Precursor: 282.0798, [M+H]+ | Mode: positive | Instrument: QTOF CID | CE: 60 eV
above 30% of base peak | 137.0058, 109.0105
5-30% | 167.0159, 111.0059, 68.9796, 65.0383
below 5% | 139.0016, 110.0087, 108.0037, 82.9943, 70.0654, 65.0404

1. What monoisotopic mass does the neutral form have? 281.0722
2. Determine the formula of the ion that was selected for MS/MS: C13H16NO4S+
3. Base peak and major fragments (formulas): 137.0058 C7H5OS+, 109.0105 C6H5S+, 65.0383 C5H5+
4. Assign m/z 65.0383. C5H5+
5. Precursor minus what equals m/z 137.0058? C6H11NO3
6. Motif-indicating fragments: 70.0654 = pyrrolinium (proline/pyrrolidine immonium)
7. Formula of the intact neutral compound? C13H15NO4S
8. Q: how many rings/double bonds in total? 7
9. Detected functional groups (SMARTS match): carboxylic acid, amide, pyrrolidine, thiophene
10. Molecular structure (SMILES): O=C(O)C1CCCN1C(=O)c1cc2c(s1)CCOC2
